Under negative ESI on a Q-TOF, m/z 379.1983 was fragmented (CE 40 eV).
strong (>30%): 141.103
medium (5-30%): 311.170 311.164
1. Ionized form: [M+HCOO]-
2. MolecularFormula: C17H26N4O3
3. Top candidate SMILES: CNC(=O)C1CCN(C(=O)NCc2ccc(OC(C)C)nc2)CC1
